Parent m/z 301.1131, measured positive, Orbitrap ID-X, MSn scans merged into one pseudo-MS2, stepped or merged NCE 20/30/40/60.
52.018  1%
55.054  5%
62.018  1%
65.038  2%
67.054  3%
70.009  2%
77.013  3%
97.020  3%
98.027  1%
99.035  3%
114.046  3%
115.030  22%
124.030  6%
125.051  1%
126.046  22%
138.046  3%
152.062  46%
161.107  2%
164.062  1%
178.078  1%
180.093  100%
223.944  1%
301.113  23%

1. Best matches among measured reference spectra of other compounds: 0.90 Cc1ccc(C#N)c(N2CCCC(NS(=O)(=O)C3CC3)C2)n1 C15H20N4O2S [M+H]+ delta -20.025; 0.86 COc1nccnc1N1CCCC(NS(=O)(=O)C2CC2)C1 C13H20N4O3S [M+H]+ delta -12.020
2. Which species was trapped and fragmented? [M+H]+
3. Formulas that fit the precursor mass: C13H23Cl2FO2 (-0.3 ppm), C12H17FN4O2S (+0.7 ppm), C9H15F3N4O4 (+4.3 ppm); 21 CHNOPSFCl formulas within 5 ppm
4. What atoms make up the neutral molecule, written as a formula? C12H17FN4O2S
5. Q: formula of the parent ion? C12H18FN4O2S+
6. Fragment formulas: 180.093 C9H11FN3+, 152.062 C7H7FN3+, 126.046 C5H5FN3+, 124.030 C5H3FN3+, 55.054 C4H7+
7. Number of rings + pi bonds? 6
8. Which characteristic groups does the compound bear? sulfonamide; piperidine; pyrimidine; aryl fluoride
9. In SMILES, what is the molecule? O=S(=O)(NC1CCCN(c2ncc(F)cn2)C1)C1CC1
